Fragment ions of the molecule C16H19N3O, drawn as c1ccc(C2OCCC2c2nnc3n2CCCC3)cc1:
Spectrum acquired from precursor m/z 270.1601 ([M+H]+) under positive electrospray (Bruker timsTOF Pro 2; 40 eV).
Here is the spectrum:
LARGE [over 30%] at m/z 164.1190 [C9H14N3+].
MEDIUM [5 to 30%] at m/z 91.0554 [C7H7+] / 122.0725 [C6H8N3+] / 123.0798 [C8H11O+] / 136.0875 [C7H10N3+] / 150.1036 [C8H12N3+] / 240.1502 [C15H18N3+] / 270.1617 [C16H20N3O+].
